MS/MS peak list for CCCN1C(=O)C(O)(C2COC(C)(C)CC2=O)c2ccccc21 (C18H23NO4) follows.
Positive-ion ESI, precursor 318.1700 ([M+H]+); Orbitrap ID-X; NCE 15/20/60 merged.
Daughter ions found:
dominant [>30%]: 200.1070 [C13H14NO+]
intermediate [5-30%]: 130.0651 [C9H8N+], 158.0601 [C10H8NO+], 172.1123 [C12H14N+]
minor [<5%]: 83.0489 [C5H7O+], 115.0542 [C9H7+], 143.0730 [C10H9N+], 144.0808 [C10H10N+], 148.0393 [C8H6NO2+], 172.0395 [C10H6NO2+], 190.0863 [C11H12NO2+]
